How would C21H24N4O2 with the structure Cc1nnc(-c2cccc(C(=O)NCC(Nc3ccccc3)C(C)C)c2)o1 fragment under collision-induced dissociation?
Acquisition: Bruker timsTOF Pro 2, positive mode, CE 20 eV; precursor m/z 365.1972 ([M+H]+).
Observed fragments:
187.051: 0.41 <C10H7N2O2+>, 204.077: 0.16 <C10H10N3O2+>, 216.077: 0.09 <C11H10N3O2+>, 272.140: 1.00 <C15H18N3O2+>, 348.170: 0.04 <C21H22N3O2+>, 365.198: 0.29 <C21H25N4O2+>
CCS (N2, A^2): 199.0
